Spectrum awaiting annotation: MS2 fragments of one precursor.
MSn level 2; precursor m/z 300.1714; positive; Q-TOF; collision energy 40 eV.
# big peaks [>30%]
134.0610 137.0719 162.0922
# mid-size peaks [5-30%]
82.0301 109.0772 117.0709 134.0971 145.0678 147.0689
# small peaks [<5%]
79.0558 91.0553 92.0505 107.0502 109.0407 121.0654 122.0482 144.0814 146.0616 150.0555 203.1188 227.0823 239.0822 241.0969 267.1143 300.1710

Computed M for [M+H]+: 300.1714 - 1.0073 = 299.1641
Exam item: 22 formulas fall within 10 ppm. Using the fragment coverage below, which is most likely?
C14H22FN3O3 -1.3 ppm, 95%
C17H21N3O2 +2.5 ppm, 97%
C10H18FN9O +7.7 ppm, 97%
Tied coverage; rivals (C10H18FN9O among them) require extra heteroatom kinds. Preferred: C17H21N3O2, +2.5 ppm, RDBE 9.
Consistent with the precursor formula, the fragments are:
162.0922 C10H12NO+, loss of C7H10N2O
147.0689 C9H9NO+, loss of C8H13N2O
137.0719 C7H9N2O+, loss of C10H13NO
134.0971 C9H12N+, loss of C8H10N2O2
134.0610 C8H8NO+, loss of C9H14N2O
109.0772 C6H9N2+, loss of C11H13NO2
82.0301 C4H4NO+, loss of C13H18N2O
Fragment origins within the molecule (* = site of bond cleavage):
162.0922 *N1CC(C)Oc2cc(C)ccc21
137.0719 *C(=O)c1cn(C)nc1CC
109.0772 *c1cn(C)nc1CC
Matched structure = 4-(3-ethyl-1-methyl-1H-pyrazole-4-carbonyl)-2,7-dimethyl-3,4-dihydro-2H-1,4-benzoxazine, C17H21N3O2, CCc1nn(C)cc1C(=O)N1CC(C)Oc2cc(C)ccc21
